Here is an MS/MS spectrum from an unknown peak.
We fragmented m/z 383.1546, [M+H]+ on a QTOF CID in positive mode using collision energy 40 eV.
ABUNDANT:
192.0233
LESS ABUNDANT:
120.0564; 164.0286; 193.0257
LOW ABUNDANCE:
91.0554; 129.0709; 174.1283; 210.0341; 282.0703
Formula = C20H22N4O2S
Groups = amide, alcohol, benzene ring, piperidine, pyrazole, thiazole
Smiles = Cn1cc(-c2nc(C(=O)N3CCCC(CO)(c4ccccc4)C3)cs2)cn1
